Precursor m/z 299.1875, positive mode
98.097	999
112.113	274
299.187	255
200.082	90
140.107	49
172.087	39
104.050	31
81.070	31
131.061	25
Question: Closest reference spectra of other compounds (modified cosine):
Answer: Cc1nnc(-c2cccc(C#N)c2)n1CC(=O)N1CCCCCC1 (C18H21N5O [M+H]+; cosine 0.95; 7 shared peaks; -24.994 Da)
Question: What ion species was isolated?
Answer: [M+H]+
Question: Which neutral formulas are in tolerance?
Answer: C9H24ClFN8 (+1.9 ppm), C15H27N2O2P (-2.7 ppm), C17H22N4O (+2.9 ppm), C17H30S2 (+4.5 ppm), C16H26O5 (+7.4 ppm); 16 CHNOPSFCl formulas within 10 ppm
Question: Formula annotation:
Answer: C17H22N4O
Question: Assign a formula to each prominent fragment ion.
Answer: 200.082 C11H10N3O+; 172.087 C10H10N3+; 140.107 C8H14NO+; 112.113 C7H14N+; 98.097 C6H12N+; 81.070 C6H9+
Question: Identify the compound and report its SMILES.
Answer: Cc1nc(-c2ccccc2)n(CC(=O)N2CCCCCC2)n1
Question: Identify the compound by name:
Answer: 1-(azepan-1-yl)-2-(3-methyl-5-phenyl-1H-1,2,4-triazol-1-yl)ethan-1-one
Question: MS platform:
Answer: Bruker timsTOF Pro 2
Question: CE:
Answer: 40 eV
Question: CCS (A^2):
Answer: 176.9
